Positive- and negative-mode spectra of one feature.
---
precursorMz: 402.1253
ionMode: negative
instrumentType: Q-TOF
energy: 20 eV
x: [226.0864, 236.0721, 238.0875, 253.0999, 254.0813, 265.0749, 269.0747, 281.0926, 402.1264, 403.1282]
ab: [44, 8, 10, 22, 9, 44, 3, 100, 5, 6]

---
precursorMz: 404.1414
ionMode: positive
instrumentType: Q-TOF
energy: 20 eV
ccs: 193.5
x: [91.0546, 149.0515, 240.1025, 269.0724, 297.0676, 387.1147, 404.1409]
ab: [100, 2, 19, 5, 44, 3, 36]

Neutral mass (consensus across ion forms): 403.1326 from 402.1253 as [M-H]-; 403.1341 from 404.1414 as [M+H]+
FORMULA	C23H18FN3O3
FRAGMENTS	from the [M-H]- precursor, 281.0926 C16H13N2O3-; 238.0875 C15H12NO2-; 236.0721 C15H10NO2-; 226.0864 C14H12NO2-
SMILES	N(Cc1ccccc1)C(=O)c1cccc(OCc2nc(-c3ccc(F)cc3)no2)c1
NAME	N-benzyl-3-{[3-(4-fluorophenyl)-1,2,4-oxadiazol-5-yl]methoxy}benzamide
